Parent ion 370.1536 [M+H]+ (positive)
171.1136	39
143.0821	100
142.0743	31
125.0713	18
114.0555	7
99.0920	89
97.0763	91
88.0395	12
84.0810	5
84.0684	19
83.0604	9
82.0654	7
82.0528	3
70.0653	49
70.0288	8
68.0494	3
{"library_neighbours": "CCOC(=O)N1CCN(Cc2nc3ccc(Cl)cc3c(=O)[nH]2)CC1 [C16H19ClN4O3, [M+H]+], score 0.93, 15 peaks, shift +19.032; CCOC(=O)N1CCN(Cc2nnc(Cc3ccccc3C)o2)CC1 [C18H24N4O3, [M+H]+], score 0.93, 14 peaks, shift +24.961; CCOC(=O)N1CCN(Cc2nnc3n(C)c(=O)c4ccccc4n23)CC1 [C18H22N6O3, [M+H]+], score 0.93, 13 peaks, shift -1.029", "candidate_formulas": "C14H27NO8S (+1.6 ppm), C16H24FN5S2 (+1.6 ppm), C17H24ClN3O4 (+2.1 ppm), C16H19N9S (-5.7 ppm), C14H28ClN3O4S (-7.0 ppm); 78 CHNOPSFCl formulas within 10 ppm", "formula": "C17H24ClN3O4", "precursor_ion": "C17H25ClN3O4+", "fragments": "143.0821 C6H11N2O2+, 99.0920 C5H11N2+, 97.0763 C5H9N2+", "smiles": "CCOC(=O)N1CCN(CC(=O)NCCOc2ccc(Cl)cc2)CC1", "instrument": "Bruker timsTOF Pro 2", "collision_energy": "60 eV", "ccs": "190.8"}
